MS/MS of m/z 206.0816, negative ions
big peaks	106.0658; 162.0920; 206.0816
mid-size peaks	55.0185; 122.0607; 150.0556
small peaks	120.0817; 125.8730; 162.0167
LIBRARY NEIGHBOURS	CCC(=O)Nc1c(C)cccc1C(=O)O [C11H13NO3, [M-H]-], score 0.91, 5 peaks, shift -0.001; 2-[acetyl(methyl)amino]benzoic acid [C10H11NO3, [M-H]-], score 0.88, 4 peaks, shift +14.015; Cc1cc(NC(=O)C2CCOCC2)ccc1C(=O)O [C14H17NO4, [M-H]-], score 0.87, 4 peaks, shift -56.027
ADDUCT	[M-H]-
CANDIDATE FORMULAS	C6H14ClN5O (+0.9 ppm), C5H14N5O2P (+1.8 ppm), C9H15F2NS (-2.2 ppm), C11H13NO3 (-3.2 ppm)
FORMULA	C11H13NO3
RDBE	6
SMILES	CCC(=O)Nc1ccc(C)cc1C(=O)O
INSTRUMENT	Orbitrap ID-X
COLLISION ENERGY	NCE 20/30/60 merged
